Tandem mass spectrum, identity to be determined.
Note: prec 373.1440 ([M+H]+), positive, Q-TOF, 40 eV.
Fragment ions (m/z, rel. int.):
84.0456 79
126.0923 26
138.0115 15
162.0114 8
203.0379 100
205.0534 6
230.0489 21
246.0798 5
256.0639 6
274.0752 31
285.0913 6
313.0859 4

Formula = C19H21ClN4O2
Smiles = N(C(=O)c1cc(C)nc(-c2ccc(Cl)cc2)n1)C1CCN(C(C)C)C1=O
